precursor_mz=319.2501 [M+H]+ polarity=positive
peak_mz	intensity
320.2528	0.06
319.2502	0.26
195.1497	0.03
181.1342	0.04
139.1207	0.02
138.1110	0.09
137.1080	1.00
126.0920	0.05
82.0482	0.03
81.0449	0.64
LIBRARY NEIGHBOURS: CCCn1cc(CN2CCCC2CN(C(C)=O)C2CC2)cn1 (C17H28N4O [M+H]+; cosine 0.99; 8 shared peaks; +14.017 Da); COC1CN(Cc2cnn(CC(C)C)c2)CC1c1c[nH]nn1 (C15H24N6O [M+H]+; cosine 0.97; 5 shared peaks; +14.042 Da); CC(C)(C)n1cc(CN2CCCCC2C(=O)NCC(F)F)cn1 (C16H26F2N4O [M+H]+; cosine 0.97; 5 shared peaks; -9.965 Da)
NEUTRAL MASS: 318.2420
FORMULA: C18H30N4O
FRAGMENTS: 181.1342 C10H17N2O+; 137.1080 C8H13N2+; 126.0920 C7H12NO+; 81.0449 C4H5N2+
GROUPS: amide, tertiary amine, pyrrolidine, pyrazole
SMILES: n1(CC(C)C)cc(CN2CCCC2CN(C(C)=O)C2CC2)cn1
INSTRUMENT: Bruker timsTOF Pro 2
COLLISION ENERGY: 20/40/60 eV combined
CCS: 178.5
